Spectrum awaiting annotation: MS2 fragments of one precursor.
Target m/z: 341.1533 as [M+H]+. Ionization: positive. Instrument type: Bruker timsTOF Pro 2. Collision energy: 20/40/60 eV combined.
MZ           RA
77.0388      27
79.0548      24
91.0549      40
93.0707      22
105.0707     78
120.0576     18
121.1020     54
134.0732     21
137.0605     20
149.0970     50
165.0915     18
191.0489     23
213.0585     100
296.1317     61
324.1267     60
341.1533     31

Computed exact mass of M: 340.1457
Precursor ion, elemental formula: C16H25N2O4S+
What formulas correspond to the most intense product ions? 296.1317 C15H22NO3S+; 213.0585 C10H13O3S+; 105.0707 C8H9+
Molecular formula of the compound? C16H24N2O4S
Structural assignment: CCOc1ccc(S(=O)(=O)N2CCC(C(N)=O)CC2)c(C)c1C
Give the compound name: 1-(4-ethoxy-2,3-dimethylbenzenesulfonyl)piperidine-4-carboxamide
